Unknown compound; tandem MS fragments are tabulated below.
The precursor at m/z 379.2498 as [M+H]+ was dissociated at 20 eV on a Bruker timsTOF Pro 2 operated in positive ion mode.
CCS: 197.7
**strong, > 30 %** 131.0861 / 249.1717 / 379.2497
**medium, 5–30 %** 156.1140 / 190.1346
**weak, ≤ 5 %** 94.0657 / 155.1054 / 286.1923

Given [M+H]+, one obtains M = 379.2498 - 1.0073 = 378.2425 Da.
Got 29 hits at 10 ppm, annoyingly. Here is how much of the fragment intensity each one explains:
C23H30N4O +1.5 ppm, 100%
C20H31FN4O2 -1.5 ppm, 100%
C21H35N2O2P -2.9 ppm, 83%
C16H27FN10 +5.6 ppm, 91%
C20H34N4OS -7.4 ppm, 100%
Rather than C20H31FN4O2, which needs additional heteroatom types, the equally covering C23H30N4O is selected (+1.5 ppm, RDBE 11).
Consistent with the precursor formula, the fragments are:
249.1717 C13H21N4O+, loss of C10H10
190.1346 C11H16N3+, loss of C12H15NO
156.1140 C7H14N3O+, loss of C16H17N
131.0861 C10H11+, loss of C13H20N4O
Suggested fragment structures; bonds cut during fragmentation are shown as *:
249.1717 *N(C)C(=O)CN1CCN(Cc2cccnc2)CC1
190.1346 *CN1CCN(Cc2cccnc2)CC1
156.1140 *N1CCN(CC(=O)N(*)C)CC1
131.0861 *C1CCCc2ccccc21
The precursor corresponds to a C23H30N4O species with structure CN(C(=O)CN1CCN(Cc2cccnc2)CC1)C1CCCc2ccccc21.
